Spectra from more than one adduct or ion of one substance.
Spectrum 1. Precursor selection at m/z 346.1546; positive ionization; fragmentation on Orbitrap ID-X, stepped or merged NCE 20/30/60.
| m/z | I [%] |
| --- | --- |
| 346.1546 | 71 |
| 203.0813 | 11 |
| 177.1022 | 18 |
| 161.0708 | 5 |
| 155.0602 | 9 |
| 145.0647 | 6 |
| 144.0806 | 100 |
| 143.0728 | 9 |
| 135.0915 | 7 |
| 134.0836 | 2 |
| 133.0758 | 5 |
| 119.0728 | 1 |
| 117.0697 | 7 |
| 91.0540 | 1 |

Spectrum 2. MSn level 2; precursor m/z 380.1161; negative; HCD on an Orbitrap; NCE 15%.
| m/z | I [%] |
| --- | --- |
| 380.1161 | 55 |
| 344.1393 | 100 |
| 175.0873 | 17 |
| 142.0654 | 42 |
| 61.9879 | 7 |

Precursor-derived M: 345.1473 from 346.1546 as [M+H]+, 345.1467 from 380.1161 as [M+Cl]-.
1. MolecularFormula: C21H19N3O2
2. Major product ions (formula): from the [M+H]+ precursor, 203.0813 C11H11N2O2+; 177.1022 C10H13N2O+; 155.0602 C10H7N2+; 144.0806 C10H10N+; 143.0728 C10H9N+
3. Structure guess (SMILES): CC(=O)N1CCc2cc(NC(=O)Nc3cccc4ccccc34)ccc21
